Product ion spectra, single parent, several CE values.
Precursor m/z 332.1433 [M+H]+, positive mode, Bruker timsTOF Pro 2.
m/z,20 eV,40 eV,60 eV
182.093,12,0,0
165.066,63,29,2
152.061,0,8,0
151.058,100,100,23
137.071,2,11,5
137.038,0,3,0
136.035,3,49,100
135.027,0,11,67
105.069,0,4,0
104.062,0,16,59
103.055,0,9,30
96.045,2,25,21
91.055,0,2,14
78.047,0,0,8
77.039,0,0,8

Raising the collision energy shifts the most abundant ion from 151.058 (C9H11S+) to 136.035 (C8H8S+).
FRAGMENTS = 182.093 C8H12N3O2+; 165.066 C8H9N2O2+; 151.058 C9H11S+; 137.071 C7H9N2O+; 136.035 C8H8S+; 135.027 C8H7S+; 104.062 C8H8+; 103.055 C8H7+
FORMULA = C17H21N3O2S
SMILES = CSc1ccc(C(C)NC(=O)Cc2c(C)nc(C)[nH]c2=O)cc1
NAME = 2-(2,4-dimethyl-6-oxo-1,6-dihydropyrimidin-5-yl)-N-{1-[4-(methylsulfanyl)phenyl]ethyl}acetamide
